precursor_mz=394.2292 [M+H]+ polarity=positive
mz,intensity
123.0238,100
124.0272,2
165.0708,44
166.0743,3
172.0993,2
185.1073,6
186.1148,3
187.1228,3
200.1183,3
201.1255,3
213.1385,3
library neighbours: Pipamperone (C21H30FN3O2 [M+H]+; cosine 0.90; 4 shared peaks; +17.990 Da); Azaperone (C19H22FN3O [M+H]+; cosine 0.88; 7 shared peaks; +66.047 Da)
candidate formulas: C24H28FN3O (+0.7 ppm), C16H27N9O3 (-4.5 ppm), C16H32F5N3S (-4.5 ppm); 26 CHNOPSFCl formulas within 5 ppm
formula: C24H28FN3O
fragments: 200.1183 C12H14N3+; 187.1228 C12H15N2+; 186.1148 C12H14N2+; 185.1073 C12H13N2+; 165.0708 C10H10FO+; 123.0238 C7H4FO+
class: Organooxygen compounds / Carbonyl compounds
smiles: C1CN(CCCC(=O)c2ccc(F)cc2)CC2c3cccc4c3N(CCN4C)C12
name: lumateperone
instrument: Orbitrap ID-X
collision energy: NCE 60
